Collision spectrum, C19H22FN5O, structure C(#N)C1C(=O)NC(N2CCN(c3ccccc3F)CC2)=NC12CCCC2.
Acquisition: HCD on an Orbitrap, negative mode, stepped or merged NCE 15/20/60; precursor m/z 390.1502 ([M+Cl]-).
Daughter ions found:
41.9979 0.03 [CNO-] / 65.9978 0.44 / 106.0655 0.02 / 107.0606 0.09 / 110.0402 0.07 / 354.1719 1.00 [C19H21FN5O-]
